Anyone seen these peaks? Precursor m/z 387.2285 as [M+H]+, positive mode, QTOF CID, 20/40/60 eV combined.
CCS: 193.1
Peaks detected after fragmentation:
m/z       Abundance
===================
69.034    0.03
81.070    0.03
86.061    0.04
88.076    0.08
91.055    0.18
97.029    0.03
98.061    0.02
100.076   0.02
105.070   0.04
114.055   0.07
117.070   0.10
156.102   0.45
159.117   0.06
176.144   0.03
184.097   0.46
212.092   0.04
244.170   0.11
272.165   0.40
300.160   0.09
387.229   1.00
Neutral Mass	386.2206
Fragments	300.160 C18H22NO3+, 272.165 C17H22NO2+, 244.170 C16H22NO+, 184.097 C9H14NO3+, 156.102 C8H14NO2+, 117.070 C9H9+, 91.055 C7H7+, 88.076 C4H10NO+
Neutral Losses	C4H9NO (morpholine) to 300.160
Formula	C22H30N2O4
Smiles	CC1(Cc2ccccc2)CCCN1C(=O)C1CCC(C(=O)N2CCOCC2)O1
